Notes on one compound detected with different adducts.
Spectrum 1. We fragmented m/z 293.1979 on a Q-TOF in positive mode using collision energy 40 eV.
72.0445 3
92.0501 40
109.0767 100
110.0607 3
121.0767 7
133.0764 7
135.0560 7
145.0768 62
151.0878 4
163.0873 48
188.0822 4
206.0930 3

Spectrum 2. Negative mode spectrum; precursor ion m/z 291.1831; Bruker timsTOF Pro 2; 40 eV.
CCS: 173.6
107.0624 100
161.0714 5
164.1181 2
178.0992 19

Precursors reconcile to 292.1906 from 293.1979 as [M+H]+; 292.1904 from 291.1831 as [M-H]-.
Q: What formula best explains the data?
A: C15H24N4O2
Q: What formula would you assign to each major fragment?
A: from the [M-H]- precursor, 178.0992 C9H12N3O-, 161.0714 C9H9N2O-, 107.0624 C6H7N2-
Q: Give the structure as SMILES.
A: c1cc(NC(=O)CCNC(=O)NC(C)C(C)C)ncc1C
